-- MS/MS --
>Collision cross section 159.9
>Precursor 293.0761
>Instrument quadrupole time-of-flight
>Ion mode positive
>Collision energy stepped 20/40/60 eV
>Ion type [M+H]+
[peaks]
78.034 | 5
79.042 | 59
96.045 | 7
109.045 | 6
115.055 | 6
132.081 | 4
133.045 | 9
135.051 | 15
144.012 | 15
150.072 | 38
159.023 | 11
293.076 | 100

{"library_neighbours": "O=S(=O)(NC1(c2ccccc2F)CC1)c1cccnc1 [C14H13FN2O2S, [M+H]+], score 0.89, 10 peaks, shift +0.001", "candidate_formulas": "C16H17ClOS (-0.1 ppm), C14H13FN2O2S (+2.2 ppm), C16H14ClFO2 (+7.5 ppm), C9H16N4O3S2 (+8.4 ppm), C6H12ClF3N6O2 (+8.9 ppm); 54 CHNOPSFCl formulas within 10 ppm", "formula": "C14H13FN2O2S", "smiles": "O=S(=O)(NC1(c2cccc(F)c2)CC1)c1cccnc1"}
